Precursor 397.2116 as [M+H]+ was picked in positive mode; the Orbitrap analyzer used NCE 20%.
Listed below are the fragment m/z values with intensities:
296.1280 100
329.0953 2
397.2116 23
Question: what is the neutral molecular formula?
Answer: C23H28N2O4
Question: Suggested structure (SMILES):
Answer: CC(C)c1ccccc1OCC(=O)Nc1ccc(C(=O)NCC2CCCO2)cc1
